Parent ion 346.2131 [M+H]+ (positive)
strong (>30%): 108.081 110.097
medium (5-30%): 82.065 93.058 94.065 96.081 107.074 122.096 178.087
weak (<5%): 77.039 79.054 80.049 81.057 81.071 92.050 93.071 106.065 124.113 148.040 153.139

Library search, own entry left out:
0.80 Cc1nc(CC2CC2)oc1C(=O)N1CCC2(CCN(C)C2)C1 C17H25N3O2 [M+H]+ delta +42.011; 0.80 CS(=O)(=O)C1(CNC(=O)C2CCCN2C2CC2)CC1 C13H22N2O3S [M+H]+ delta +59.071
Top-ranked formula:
C19H27N3O3
Elemental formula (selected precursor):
C19H28N3O3+
Interpreted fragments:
110.097 C7H12N+, 108.081 C7H10N+, 94.065 C6H8N+
Functional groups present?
amide; tertiary amine; benzene ring; piperidine; pyrrolidine
Annotated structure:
CN1CCC2CN(CC(=O)Nc3ccc4c(c3)OCCCO4)CC2C1
Instrument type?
Bruker timsTOF Pro 2
Collision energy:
60 eV
CCS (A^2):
189.1
